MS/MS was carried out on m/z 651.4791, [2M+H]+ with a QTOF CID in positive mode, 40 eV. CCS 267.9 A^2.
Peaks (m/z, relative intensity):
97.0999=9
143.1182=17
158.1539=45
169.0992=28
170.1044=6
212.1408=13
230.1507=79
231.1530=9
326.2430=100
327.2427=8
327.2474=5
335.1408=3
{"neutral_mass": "325.2365", "formula": "C17H31N3O3", "fragments": "326.2430 C17H32N3O3+; 230.1507 C10H20N3O3+; 212.1408 C10H18N3O2+; 158.1539 C9H20NO+; 143.1182 C7H15N2O+; 97.0999 C7H13+", "smiles": "CC(=O)N1CCC(NC(=O)NCCOC2CCCCC2C)CC1"}
